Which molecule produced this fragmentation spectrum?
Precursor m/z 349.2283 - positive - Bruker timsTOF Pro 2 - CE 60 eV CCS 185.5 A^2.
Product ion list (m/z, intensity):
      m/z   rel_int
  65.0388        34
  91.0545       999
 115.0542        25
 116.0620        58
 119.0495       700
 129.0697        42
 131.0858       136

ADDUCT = [M+H]+
NEUTRAL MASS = 348.2202
PRECURSOR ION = C23H29N2O+
FRAGMENTS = 131.0858 C10H11+; 129.0697 C10H9+; 119.0495 C8H7O+; 116.0620 C9H8+; 91.0545 C7H7+; 65.0388 C5H5+
DIAGNOSTIC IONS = 91.0545 = benzyl/tropylium
FORMULA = C23H28N2O
RDBE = 11
GROUPS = amide; secondary amine; benzene ring; piperidine
SMILES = C1(NC2CCc3ccccc3C2)CCN(C(=O)c2ccc(C)cc2)CC1
